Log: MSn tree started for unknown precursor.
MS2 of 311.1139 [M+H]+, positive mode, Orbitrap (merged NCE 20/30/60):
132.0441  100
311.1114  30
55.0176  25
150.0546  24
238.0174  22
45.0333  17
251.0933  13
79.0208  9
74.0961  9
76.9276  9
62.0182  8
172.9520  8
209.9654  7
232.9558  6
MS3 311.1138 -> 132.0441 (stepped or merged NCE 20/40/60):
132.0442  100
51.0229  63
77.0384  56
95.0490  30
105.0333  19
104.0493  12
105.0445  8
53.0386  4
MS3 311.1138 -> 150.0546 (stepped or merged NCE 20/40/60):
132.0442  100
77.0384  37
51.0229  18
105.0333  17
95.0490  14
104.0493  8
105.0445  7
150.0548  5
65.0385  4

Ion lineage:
C16H15N4O3+ -(C8H9N3O2)-> C8H6NO+
C16H15N4O3+ -(C8H7N3O)-> C8H8NO2+
Q: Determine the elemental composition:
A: C16H14N4O3
Q: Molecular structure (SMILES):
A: COCC(=O)Nc1ccccc1-c1nc(-c2cccnc2)no1
Q: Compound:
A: 2-methoxy-N-{2-[3-(3-pyridinyl)-1,2,4-oxadiazol-5-yl]phenyl}acetamide
